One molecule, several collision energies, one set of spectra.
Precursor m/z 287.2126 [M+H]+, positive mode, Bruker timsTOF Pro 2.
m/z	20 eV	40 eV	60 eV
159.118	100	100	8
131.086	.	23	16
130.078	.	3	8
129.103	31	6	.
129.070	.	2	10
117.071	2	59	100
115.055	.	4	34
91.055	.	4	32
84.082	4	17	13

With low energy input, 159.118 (C12H15+) is the prominent product ion; with high energy input, 117.071 (C9H9+) is.
1. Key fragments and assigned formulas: 159.118 C12H15+, 131.086 C10H11+, 129.103 C6H13N2O+, 129.070 C10H9+, 117.071 C9H9+, 115.055 C9H7+, 91.055 C7H7+, 84.082 C5H10N+
2. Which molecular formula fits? C18H26N2O
3. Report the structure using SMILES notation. N(C1CCCCNC1=O)C(C)c1ccc2c(c1)CCCC2
